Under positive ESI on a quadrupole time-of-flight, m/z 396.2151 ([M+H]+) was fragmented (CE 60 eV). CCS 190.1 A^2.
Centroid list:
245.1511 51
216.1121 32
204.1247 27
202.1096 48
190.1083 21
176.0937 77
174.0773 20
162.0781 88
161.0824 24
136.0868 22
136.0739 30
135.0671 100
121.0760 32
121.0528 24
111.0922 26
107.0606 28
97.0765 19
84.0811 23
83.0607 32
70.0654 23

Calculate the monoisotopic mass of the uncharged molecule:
395.2070
Fragment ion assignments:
176.0937 C8H10N5+; 162.0781 C7H8N5+; 135.0671 C6H7N4+
For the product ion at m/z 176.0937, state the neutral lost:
C12H16N2O2
What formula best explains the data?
C20H25N7O2
Putative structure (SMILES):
COc1ccccc1NC(=O)C(C)N1CCN(c2ccc3nnc(C)n3n2)CC1
